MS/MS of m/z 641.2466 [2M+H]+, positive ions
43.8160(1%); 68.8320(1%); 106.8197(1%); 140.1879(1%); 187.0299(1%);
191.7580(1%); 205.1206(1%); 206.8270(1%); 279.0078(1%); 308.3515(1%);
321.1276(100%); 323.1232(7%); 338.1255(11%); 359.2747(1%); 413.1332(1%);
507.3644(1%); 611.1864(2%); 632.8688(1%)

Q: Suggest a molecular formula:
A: C16H20N2O3S
Q: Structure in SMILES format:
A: CCSC1CCCC1NC(=O)c1cccc2c1NC(=O)CO2
Q: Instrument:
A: Bruker timsTOF Pro 2
Q: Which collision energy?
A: 20 eV
Q: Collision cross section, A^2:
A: 229.7
